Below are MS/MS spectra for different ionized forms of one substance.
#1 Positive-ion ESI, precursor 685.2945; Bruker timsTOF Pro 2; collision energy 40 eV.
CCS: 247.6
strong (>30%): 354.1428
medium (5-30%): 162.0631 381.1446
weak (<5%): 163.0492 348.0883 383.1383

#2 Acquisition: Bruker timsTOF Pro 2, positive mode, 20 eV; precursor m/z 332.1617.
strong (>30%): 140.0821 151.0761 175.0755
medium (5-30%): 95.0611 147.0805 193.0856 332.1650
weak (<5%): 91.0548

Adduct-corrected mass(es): 331.1526 from 685.2945 as [2M+Na]+, 331.1544 from 332.1617 as [M+H]+.
{"formula": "C17H21N3O4", "fragments": "from the [M+H]+ precursor, 175.0755 C11H11O2+, 151.0761 C9H11O2+, 147.0805 C10H11O+, 140.0821 C6H10N3O+, 95.0611 C5H7N2+", "smiles": "COc1cccc(C(C)(CC(=O)O)NC(=O)C(C)n2cccn2)c1", "name": "3-(3-methoxyphenyl)-3-[2-(1H-pyrazol-1-yl)propanamido]butanoic acid"}
